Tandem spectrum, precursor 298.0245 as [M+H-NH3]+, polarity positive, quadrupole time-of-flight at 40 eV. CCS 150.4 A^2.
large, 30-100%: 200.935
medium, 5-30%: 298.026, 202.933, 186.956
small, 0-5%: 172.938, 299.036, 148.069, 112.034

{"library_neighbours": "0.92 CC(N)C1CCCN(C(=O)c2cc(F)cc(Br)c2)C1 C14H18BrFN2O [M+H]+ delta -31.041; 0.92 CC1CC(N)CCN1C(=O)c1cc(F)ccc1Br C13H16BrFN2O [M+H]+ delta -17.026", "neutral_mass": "314.0430", "formula": "C13H16BrFN2O", "fragments": "200.935 C7H3BrFO+", "groups": "amide; primary amine; benzene ring; piperidine; aryl fluoride; aryl bromide", "smiles": "NCC1CCCCN1C(=O)c1ccc(F)cc1Br"}
